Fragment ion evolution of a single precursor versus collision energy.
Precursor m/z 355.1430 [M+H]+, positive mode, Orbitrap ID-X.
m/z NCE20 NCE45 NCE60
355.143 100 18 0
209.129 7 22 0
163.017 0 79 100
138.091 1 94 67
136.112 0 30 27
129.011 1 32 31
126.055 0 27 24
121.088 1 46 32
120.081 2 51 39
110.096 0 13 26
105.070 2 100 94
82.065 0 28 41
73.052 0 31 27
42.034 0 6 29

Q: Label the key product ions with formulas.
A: 209.129 C11H17N2O2+, 138.091 C8H12NO+, 136.112 C9H14N+, 129.011 C4H5N2OS+, 126.055 C6H8NO2+, 121.088 C8H11N+, 120.081 C8H10N+, 110.096 C7H12N+
Q: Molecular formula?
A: C15H22N4O4S
Q: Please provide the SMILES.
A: CN1CC2(CC3CCC(C2)N3S(=O)(=O)c2cn(C)cn2)OCC1=O
